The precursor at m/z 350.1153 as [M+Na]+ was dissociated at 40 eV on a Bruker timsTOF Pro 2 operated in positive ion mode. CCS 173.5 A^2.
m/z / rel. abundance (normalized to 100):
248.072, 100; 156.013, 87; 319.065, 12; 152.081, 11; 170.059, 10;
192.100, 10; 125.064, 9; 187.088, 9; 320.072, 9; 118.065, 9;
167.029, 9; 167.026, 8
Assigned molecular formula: C14H21N3O4S
Which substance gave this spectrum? 3-methyl-1-[2-({3-[(propane-2-sulfonyl)methyl]phenyl}amino)acetyl]urea
Q: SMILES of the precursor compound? CNC(=O)NC(=O)CNc1cccc(CS(=O)(=O)C(C)C)c1
